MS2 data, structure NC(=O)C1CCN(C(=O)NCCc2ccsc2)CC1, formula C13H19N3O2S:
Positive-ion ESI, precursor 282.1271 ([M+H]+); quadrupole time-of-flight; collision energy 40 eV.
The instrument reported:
          mz           RA   annotation
======================================
     67.0544            9        C5H7+
     69.0699            4        C5H9+
     84.0809           47      C5H10N+
     94.0650            9       C6H8N+
    110.0603           18      C6H8NO+
    111.0265            8       C6H7S+
    112.0762          100     C6H10NO+
    127.0869           12    C6H11N2O+
    129.1029            3    C6H13N2O+
Ion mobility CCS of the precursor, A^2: 160.0
